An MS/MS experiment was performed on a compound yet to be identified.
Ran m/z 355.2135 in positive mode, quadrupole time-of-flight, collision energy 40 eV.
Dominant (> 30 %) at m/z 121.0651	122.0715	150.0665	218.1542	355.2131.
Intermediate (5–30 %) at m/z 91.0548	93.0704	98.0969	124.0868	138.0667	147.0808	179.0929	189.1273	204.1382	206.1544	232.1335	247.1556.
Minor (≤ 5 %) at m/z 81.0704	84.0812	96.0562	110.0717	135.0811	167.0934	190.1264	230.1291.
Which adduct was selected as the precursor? [M+H]+. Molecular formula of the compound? C20H26N4O2. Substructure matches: amide; methoxy; benzene ring; piperidine. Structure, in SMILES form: c1cccc(OC)c1C1CCC(C)CN1C(=O)C1CCc2nncn2C1. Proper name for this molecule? 2-(2-methoxyphenyl)-5-methyl-1-{5H,6H,7H,8H-[1,2,4]triazolo[4,3-a]pyridine-6-carbonyl}piperidine.
